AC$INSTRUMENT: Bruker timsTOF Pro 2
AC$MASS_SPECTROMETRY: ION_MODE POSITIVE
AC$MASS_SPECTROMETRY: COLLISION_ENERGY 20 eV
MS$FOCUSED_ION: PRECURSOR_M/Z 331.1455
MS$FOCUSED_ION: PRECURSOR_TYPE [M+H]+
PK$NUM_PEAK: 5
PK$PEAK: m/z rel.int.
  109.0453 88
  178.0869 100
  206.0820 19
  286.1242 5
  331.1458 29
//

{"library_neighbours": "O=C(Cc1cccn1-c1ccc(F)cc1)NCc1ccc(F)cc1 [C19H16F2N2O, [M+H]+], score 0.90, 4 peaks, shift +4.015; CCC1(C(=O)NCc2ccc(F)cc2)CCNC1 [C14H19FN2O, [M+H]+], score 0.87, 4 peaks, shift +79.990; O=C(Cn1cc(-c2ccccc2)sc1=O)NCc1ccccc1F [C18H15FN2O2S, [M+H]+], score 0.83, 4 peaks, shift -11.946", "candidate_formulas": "C18H19FN2O3 (+0.8 ppm), C8H20F2N8O2S (-4.8 ppm), C13H25F2O5P (-7.7 ppm), C11H24FN2O6P (+7.9 ppm); 58 CHNOPSFCl formulas within 10 ppm", "formula": "C18H19FN2O3", "neutral_losses": "CH3NO (formamide (or NH3 + CO)) to 286.1242", "diagnostic_ions": "109.0453 = fluorobenzyl", "name": "(2S)-2-(1,3-dioxo-2,3,3a,4,7,7a-hexahydro-1H-isoindol-2-yl)-N-[(4-fluorophenyl)methyl]propanamide", "smiles": "CC(C(=O)NCc1ccc(F)cc1)N1C(=O)C2CC=CCC2C1=O"}
